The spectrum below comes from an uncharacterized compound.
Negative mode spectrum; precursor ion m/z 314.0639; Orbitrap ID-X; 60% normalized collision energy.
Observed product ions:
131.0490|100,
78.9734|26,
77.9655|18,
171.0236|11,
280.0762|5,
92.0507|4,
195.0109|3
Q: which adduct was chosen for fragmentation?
[M-H]-
What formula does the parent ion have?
C12H16N3O3S2-
Exercise: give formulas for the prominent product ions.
171.0236 C6H7N2O2S-, 78.9734 HNO2S-, 77.9655 NO2S-
Give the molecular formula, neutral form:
C12H17N3O3S2
Unsaturation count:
6
What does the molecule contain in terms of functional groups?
aniline nitrogen, sulfonamide, benzene ring
Structure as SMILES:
NS(=O)(=O)c1ccc(NC(=S)NCC2CCCO2)cc1
